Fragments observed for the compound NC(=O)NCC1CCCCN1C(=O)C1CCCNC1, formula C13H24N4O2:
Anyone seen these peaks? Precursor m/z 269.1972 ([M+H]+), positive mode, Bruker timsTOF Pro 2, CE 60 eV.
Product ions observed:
(79.056 4) C6H7+, (81.071 8) C6H9+, (84.082 48) C5H10N+, (96.082 3) C6H10N+, (98.097 100) C6H12N+, (115.124 7) C6H15N2+, (141.104 8) C7H13N2O+, (152.107 3) C9H14NO+, (166.123 4) C10H16NO+
Ion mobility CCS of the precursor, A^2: 162.3
